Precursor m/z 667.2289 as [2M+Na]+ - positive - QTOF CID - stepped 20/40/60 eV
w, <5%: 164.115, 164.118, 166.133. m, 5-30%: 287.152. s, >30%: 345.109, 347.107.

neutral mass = 322.1197
formula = C15H19ClN4O2
groups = amide; piperidine; pyrazole; aryl chloride
smiles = Clc1onc(C)c1CC(=O)N1CCC(c2ccn(C)n2)CC1
